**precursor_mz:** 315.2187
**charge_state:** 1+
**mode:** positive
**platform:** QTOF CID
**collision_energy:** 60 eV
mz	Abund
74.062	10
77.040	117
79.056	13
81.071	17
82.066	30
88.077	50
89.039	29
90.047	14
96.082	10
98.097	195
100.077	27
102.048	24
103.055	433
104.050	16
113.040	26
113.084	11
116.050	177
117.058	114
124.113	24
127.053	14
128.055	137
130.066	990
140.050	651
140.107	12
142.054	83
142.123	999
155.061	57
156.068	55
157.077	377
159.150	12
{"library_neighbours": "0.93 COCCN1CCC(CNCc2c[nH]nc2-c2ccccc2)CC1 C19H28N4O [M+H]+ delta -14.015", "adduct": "[M+H]+", "neutral_mass": "314.2107", "formula": "C18H26N4O", "fragments": "157.077 C10H9N2+, 142.123 C8H16NO+, 140.050 C10H6N+, 98.097 C6H12N+, 77.040 C6H5+", "diagnostic_ions": "77.040 = phenyl", "groups": "alcohol; secondary amine; tertiary amine; benzene ring; piperidine; pyrazole", "smiles": "OCCN1CCC(CNCc2c[nH]nc2-c2ccccc2)CC1"}
